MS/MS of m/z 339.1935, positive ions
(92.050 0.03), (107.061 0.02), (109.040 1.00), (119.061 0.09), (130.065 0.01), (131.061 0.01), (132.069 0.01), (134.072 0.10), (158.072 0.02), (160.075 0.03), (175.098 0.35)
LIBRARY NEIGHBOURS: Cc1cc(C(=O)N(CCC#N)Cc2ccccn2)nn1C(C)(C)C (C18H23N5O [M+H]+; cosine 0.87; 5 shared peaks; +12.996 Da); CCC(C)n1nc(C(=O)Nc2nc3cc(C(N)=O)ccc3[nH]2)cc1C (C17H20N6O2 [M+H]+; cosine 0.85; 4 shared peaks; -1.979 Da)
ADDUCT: [M+H]+
CANDIDATE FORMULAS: C18H22N6O (+2.1 ppm), C13H22F4N6 (+6.0 ppm), C17H29F3OS (-8.6 ppm); 35 CHNOPSFCl formulas within 10 ppm
FORMULA: C18H22N6O
FRAGMENTS: 175.098 C9H11N4+, 134.072 C7H8N3+, 109.040 C5H5N2O+
SMILES: Cc1cc(C(=O)Nc2cccc(-c3ncn(C)n3)c2)nn1C(C)(C)C
INSTRUMENT: Bruker timsTOF Pro 2
COLLISION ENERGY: 60 eV
CCS: 196.9
